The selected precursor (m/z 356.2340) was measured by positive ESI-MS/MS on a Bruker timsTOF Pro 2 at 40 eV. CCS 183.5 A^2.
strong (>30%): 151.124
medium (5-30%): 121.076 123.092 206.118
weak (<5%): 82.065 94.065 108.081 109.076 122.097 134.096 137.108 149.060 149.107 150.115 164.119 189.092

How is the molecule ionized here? [M+H]+
What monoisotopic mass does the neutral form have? 355.2260
Determine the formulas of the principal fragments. 206.118 C12H16NO2+, 151.124 C9H15N2+, 123.092 C7H11N2+
Deduce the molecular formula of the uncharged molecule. C21H29N3O2
Total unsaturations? 9
What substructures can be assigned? secondary amine; aniline nitrogen; benzene ring; pyridine
Any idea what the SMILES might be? CCN(C)c1ccc(CNC(c2ccc3c(c2)OCCO3)C(C)C)cn1
